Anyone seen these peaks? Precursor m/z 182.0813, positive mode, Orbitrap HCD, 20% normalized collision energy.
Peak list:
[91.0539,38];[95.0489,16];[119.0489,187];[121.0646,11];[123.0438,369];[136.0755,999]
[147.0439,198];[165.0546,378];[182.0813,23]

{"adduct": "[M+H]+", "neutral_mass": "181.0739", "formula": "C9H11NO3", "fragments": "165.0546 C9H9O3+, 147.0439 C9H7O2+, 136.0755 C8H10NO+, 119.0489 C8H7O+, 91.0539 C7H7+", "neutral_losses": "H3N (ammonia) to 165.0546, CH2O2 (formic acid (or H2O + CO)) to 136.0755", "diagnostic_ions": "136.0755 = tyrosine immonium; 91.0539 = benzyl/tropylium", "smiles": "c1cc(O)ccc1CC(N)C(=O)O", "name": "L-tyrosine", "reported_from": "Caenorhabditis elegans, Vicia faba, Triticum aestivum, Solanum lycopersicum, among others"}
